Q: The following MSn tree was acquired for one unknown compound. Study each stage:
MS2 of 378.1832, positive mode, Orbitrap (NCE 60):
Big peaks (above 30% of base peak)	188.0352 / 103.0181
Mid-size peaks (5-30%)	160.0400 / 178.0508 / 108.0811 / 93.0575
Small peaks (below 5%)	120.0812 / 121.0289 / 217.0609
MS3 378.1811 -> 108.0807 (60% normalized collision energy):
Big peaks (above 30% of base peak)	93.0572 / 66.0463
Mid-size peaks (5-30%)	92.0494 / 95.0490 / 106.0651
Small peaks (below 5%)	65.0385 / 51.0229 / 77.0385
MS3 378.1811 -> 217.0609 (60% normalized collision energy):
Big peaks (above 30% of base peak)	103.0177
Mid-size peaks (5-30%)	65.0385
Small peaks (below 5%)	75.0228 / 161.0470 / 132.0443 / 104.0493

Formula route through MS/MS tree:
C22H24N3O3+ -(C15H14N2O3)-> C7H10N+
C22H24N3O3+ -(C11H15N)-> C11H9N2O3+
Adduct: [M+H]+
Formula: C22H23N3O3
Smiles: CN1C(=O)c2ccc(C(=O)N3CCC(N(C)c4ccccc4)CC3)cc2C1=O
